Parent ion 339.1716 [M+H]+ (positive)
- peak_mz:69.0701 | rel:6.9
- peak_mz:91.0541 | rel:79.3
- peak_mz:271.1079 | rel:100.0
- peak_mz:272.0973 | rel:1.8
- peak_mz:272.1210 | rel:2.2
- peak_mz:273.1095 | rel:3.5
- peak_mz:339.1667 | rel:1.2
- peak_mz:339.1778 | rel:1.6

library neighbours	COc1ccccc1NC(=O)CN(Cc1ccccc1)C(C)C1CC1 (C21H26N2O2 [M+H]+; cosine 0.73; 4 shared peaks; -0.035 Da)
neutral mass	338.1630
formula	C20H22N2O3
diagnostic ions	91.0541 = benzyl/tropylium
name	6-[benzyl(1-cyclopropylethyl)carbamoyl]-2-methylpyridine-3-carboxylic acid
smiles	C(=O)(O)c1ccc(C(=O)N(Cc2ccccc2)C(C)C2CC2)nc1C
instrument	Bruker timsTOF Pro 2
collision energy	20 eV
ccs	182.1
